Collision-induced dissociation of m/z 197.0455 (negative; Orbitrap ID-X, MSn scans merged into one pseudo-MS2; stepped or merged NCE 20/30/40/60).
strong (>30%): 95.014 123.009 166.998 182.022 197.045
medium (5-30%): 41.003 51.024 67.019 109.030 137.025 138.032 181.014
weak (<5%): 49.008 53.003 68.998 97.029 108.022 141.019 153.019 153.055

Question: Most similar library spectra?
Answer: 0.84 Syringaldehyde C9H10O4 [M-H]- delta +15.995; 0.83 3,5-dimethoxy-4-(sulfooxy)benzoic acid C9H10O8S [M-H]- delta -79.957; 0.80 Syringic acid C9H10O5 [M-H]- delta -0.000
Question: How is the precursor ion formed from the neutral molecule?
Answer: [M-H]-
Question: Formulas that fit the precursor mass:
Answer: C9H10O5 (-0.2 ppm), C5H6F4N4 (-0.4 ppm), C7H12F2O2S (+0.9 ppm), C10H14S2 (-4.6 ppm)
Question: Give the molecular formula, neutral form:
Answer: C9H10O5
Question: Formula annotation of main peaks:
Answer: 182.022 C8H6O5-; 181.014 C8H5O5-; 166.998 C7H3O5-; 138.032 C7H6O3-; 137.025 C7H5O3-; 123.009 C6H3O3-; 109.030 C6H5O2-; 108.022 C6H4O2-
Question: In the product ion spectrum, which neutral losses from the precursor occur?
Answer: CH3 (a methyl radical) to 182.022
Question: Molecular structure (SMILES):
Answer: c1(C(=O)O)ccc(OC)c(OC)c1O
Question: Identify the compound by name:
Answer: 2-Hydroxy-3,4-dimethoxybenzoic acid
